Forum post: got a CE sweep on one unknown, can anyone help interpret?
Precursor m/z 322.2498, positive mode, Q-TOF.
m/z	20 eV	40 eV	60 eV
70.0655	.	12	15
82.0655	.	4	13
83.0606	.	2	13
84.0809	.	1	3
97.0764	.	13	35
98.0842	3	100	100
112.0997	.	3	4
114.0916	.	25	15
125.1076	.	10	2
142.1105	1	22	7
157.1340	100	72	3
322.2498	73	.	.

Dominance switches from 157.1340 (C8H17N2O+) to 98.0842 (C5H10N2+) across the collision energy range.
{"adduct": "[M+H]+", "fragments": "157.1340 C8H17N2O+; 142.1105 C7H14N2O+; 114.0916 C6H12NO+; 98.0842 C5H10N2+; 97.0764 C5H9N2+; 83.0606 C4H7N2+; 82.0655 C5H8N+; 70.0655 C4H8N+", "formula": "C18H31N3O2", "name": "N-(cyclohex-1-en-1-yl)-N-cyclopropyl-2-[4-(2-methoxyethyl)piperazin-1-yl]acetamide", "smiles": "C(C(=O)N(C1=CCCCC1)C1CC1)N1CCN(CCOC)CC1"}
